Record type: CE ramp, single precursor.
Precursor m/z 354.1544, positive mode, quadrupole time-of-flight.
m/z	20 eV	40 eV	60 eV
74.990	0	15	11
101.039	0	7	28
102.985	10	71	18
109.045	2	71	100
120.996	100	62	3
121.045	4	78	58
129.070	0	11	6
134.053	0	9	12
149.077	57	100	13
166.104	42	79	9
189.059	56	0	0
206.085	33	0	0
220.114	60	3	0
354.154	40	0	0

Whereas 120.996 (C3H5O3S+) is the most intense fragment under gentle conditions, 109.045 (C7H6F+) prevails under harsh ones.
Q: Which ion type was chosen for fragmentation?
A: [M+H]+
Q: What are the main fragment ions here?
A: 220.114 C13H15FNO+; 206.085 C8H16NO3S+; 189.059 C8H13O3S+; 166.104 C10H13FN+; 149.077 C10H10F+; 134.053 C9H7F+; 121.045 C8H6F+; 120.996 C3H5O3S+
Q: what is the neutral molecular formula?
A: C18H24FNO3S
Q: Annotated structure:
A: c1(C2(CNC(=O)CCS(=O)(=O)C3CCCC3)CC2)ccc(F)cc1
